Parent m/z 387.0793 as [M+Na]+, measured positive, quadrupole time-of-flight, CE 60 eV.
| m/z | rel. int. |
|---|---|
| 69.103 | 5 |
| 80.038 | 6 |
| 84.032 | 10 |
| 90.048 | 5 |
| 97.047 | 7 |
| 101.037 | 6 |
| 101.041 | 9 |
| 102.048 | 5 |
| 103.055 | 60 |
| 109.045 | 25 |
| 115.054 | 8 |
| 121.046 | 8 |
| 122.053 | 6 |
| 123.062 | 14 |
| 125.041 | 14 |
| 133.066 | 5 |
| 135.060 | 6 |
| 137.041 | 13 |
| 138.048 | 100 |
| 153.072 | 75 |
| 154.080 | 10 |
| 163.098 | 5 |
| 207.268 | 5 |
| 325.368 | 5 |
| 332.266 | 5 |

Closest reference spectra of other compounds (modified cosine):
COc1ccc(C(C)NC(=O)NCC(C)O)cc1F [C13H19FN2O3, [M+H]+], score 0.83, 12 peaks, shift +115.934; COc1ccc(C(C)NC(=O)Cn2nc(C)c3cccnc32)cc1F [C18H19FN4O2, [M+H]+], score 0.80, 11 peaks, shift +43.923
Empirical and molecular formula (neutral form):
C17H17FN2O4S
Putative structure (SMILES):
COc1ccc(C(C)NS(=O)(=O)Cc2noc3ccccc23)cc1F
